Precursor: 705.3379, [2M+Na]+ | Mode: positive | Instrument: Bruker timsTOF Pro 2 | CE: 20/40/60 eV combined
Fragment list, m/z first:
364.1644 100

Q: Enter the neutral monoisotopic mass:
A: 341.1739
Q: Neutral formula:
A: C19H23N3O3
